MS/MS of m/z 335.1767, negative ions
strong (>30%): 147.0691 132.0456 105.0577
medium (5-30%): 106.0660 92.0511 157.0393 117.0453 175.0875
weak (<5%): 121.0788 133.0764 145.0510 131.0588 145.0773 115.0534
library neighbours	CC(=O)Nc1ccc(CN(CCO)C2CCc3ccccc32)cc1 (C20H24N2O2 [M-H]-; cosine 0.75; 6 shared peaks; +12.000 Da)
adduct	[M-H]-
formula	C21H24N2O2
fragments	147.0691 C9H9NO-; 132.0456 C8H6NO-; 105.0577 C7H7N-
rdbe	11
smiles	CC(=O)Nc1cccc(CN2CCOC3(CCc4ccccc43)C2)c1
instrument	Bruker timsTOF Pro 2
collision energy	60 eV
ccs	187.2
